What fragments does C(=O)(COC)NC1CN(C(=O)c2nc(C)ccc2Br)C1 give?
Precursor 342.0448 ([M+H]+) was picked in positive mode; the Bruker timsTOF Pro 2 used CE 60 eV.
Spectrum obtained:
90.0345:29 91.0421:40 142.9500:32 169.9606:100 187.9722:3 196.9720:4
Collision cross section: 165.8
